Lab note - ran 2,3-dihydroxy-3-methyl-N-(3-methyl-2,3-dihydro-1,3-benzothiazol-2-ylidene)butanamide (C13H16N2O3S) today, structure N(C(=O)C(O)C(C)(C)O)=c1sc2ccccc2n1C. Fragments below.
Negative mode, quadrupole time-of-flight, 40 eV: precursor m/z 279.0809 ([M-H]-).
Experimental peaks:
{123.0150:0.12; 136.0202:0.02; 138.0380:0.13; 148.0098:0.22 <C7H4N2S->; 161.0312:0.02; 163.0337:1.00 <C8H7N2S->; 166.0352:0.03}
